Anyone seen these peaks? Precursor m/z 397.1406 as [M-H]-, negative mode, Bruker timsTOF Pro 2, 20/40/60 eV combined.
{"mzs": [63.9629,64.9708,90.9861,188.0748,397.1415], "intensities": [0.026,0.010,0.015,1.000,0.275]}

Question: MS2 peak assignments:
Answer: 188.0748 C8H14NO2S-
Question: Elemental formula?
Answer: C19H24F2N2O3S
Question: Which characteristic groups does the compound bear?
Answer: sulfone; urea; benzene ring; aryl fluoride
Question: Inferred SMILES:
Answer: O=C(NC1CCCc2c(F)cc(F)cc21)N1CCC2(CCC2)S(=O)(=O)CC1
